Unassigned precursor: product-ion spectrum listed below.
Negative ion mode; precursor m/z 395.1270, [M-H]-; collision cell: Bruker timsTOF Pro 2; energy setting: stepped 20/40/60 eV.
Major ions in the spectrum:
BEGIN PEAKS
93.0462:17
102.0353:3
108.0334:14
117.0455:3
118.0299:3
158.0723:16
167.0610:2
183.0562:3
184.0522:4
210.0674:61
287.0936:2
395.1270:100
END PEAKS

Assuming [M-H]-, subtracting the adduct gives 395.1270 + 1.0073 = 396.1343 Da for the neutral.
formula_candidates=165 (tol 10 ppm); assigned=C22H16N6O2; error=+2.0 ppm; rdbe=18
Here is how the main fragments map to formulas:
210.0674 C12H8N3O-, loss of C10H7N3O
184.0522 C10H6N3O-, loss of C12H9N3O
183.0562 C11H7N2O-, loss of C11H8N4O
158.0723 C9H8N3-, loss of C13H7N3O2
93.0462 C5H5N2-, loss of C17H10N4O2
Cleavage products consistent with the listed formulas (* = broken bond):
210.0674 *Nc1ccc(Oc2cccc(C#N)c2)nc1
184.0522 *C(=O)c1cnn(-c2ccccn2)c1C
183.0562 *Nc1ccc(Oc2cccc(*)c2)nc1
158.0723 *c1cnn(-c2ccccn2)c1C
What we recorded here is N-[6-(3-cyanophenoxy)pyridin-3-yl]-5-methyl-1-(pyridin-2-yl)-1H-pyrazole-4-carboxamide, with formula C22H16N6O2 and SMILES Cc1c(C(=O)Nc2ccc(Oc3cccc(C#N)c3)nc2)cnn1-c1ccccn1.
